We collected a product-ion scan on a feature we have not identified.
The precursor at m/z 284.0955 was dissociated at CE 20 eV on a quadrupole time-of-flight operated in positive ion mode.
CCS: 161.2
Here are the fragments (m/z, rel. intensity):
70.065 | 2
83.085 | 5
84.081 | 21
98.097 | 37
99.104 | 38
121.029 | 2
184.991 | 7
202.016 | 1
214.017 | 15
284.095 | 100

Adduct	[M+H]+
Precursor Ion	C13H18NO4S+
Formula	C13H17NO4S
Rdbe	6
Groups	carboxylic acid; sulfonamide; benzene ring; piperidine
Smiles	C(=O)(O)c1cccc(S(=O)(=O)N2CCCC(C)C2)c1
Name	3-[(3-methylpiperidin-1-yl)sulfonyl]benzoic acid
